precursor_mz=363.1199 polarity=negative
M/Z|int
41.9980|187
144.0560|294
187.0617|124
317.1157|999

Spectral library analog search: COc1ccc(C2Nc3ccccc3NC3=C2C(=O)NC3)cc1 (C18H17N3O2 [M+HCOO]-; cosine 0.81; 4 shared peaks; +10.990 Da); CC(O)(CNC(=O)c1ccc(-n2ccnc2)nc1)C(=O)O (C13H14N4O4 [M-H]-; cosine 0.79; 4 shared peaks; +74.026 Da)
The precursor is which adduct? [M+HCOO]-
Possible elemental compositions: C22H16F2 (-1.0 ppm), C9H24ClN4O4P (-2.1 ppm), C9H15F5N6O (-3.3 ppm), C17H14N6O (-3.8 ppm), C9H16ClFN10 (-4.7 ppm); 29 CHNOPSFCl formulas within 5 ppm
Deduce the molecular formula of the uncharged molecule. C17H14N6O
Major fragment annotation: 317.1157 C17H13N6O-, 144.0560 C8H6N3-, 41.9980 CNO-
Can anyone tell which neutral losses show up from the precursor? CH2O2 (formic acid from the adduct) to 317.1157
Detected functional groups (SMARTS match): amide, benzene ring, pyridine, imidazole, pyrazole
Annotated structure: C(NC(=O)c1cc(-c2ccncc2)n[nH]1)c1nc2ccccc2[nH]1
Instrument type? Orbitrap ID-X
CE: NCE 15/20/60 merged
